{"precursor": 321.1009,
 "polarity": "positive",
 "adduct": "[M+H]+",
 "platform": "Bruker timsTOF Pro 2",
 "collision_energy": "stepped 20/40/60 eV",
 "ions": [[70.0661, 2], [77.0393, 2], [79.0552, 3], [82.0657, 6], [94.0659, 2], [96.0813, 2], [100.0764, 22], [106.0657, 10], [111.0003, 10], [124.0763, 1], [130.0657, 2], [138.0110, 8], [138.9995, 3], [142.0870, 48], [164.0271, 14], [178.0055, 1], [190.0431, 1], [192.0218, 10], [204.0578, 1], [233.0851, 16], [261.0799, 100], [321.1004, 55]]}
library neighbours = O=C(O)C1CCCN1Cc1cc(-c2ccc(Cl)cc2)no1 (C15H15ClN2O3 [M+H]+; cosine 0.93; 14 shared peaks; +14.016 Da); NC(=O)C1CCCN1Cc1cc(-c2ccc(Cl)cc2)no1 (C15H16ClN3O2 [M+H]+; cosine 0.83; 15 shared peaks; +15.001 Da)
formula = C16H17ClN2O3
fragments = 261.0799 C14H14ClN2O+, 233.0851 C13H14ClN2+, 192.0218 C10H7ClNO+, 164.0271 C9H7ClN+, 142.0870 C7H12NO2+, 111.0003 C6H4Cl+, 106.0657 C7H8N+, 100.0764 C5H10NO+
rdbe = 9
smiles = O=C(O)CC1CCCN1Cc1cc(-c2ccc(Cl)cc2)no1
